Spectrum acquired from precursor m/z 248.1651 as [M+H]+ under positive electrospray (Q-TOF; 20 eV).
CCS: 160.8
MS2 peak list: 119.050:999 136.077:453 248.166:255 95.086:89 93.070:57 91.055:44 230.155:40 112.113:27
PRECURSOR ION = C15H22NO2+
FRAGMENTS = 136.077 C8H10NO+; 119.050 C8H7O+; 95.086 C7H11+
FORMULA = C15H21NO2
SMILES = Cc1ccc(C(=O)NC2CCC(CO)CC2)cc1
NAME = N-[4-(hydroxymethyl)cyclohexyl]-4-methylbenzamide
